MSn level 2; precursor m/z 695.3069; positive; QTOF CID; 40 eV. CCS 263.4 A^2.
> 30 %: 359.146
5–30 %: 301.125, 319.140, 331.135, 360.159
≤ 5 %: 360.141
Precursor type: [2M+Na]+. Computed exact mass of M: 336.1586. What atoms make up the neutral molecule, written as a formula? C19H20N4O2. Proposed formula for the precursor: C38H40N8NaO4+.
